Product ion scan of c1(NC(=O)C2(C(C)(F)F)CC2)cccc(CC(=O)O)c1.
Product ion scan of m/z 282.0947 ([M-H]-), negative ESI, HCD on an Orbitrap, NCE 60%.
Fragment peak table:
<peaks>
198.0917 : 64
197.0840 : 14
196.0761 : 22
182.0605 : 7
158.0605 : 46
146.0605 : 10
142.0656 : 8
132.0449 : 100
108.0449 : 8
106.0657 : 24
65.0391 : 58
41.9981 : 24
</peaks>
